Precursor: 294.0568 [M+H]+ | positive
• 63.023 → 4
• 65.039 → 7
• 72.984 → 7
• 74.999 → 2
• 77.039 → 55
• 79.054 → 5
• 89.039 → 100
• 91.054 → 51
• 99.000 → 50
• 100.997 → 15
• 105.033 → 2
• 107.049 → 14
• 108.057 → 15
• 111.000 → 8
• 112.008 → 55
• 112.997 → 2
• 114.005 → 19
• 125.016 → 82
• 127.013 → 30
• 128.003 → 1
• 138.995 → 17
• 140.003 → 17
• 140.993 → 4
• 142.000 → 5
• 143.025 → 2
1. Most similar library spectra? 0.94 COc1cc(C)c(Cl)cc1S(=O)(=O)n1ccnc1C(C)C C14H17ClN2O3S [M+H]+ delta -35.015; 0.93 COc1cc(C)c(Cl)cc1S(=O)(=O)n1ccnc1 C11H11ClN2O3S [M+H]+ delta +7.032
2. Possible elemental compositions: C11H16ClNO4S (+2.3 ppm), C10H16NO5PS (+2.9 ppm), C9H9F6NO3 (+2.9 ppm), C7H6F3N7O3 (+3.8 ppm); 55 CHNOPSFCl formulas within 10 ppm
3. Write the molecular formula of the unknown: C11H16ClNO4S
4. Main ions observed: 138.995 C7H4ClO+; 125.016 C7H6Cl+; 91.054 C7H7+; 89.039 C7H5+; 77.039 C6H5+
5. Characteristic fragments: 125.016 = chlorobenzyl; 77.039 = phenyl
6. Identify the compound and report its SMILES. COc1cc(C)c(Cl)cc1S(=O)(=O)NCCCO
7. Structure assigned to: 5-chloro-N-(3-hydroxypropyl)-2-methoxy-4-methylbenzene-1-sulfonamide
8. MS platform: Bruker timsTOF Pro 2
9. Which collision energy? 60 eV
10. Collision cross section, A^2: 161.9
